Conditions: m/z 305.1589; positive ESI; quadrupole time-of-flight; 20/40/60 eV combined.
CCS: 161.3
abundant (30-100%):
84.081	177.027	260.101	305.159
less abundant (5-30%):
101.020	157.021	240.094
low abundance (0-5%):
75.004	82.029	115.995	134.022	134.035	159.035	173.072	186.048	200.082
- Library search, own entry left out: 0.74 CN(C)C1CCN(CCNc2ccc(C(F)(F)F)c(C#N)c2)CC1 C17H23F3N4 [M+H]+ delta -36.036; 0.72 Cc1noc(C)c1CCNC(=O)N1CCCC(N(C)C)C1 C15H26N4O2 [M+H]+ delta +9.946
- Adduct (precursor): [M+H]+
- So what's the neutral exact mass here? 304.1511
- Which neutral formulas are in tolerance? C13H19F3N4O (+1.7 ppm), C9H21N8O2P (-2.9 ppm), C16H18F2N4 (+5.5 ppm), C13H22F2N4S (-5.6 ppm); 23 CHNOPSFCl formulas within 10 ppm
- Molecular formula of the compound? C13H19F3N4O
- For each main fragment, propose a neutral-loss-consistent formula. 260.101 C11H13F3N3O+, 177.027 C6H4F3N2O+, 84.081 C5H10N+
- Loss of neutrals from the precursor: C2H7N (dimethylamine or ethylamine) to 260.101
- Structure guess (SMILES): Cc1[nH]nc(C(F)(F)F)c1C(=O)N1CCCC(N(C)C)C1
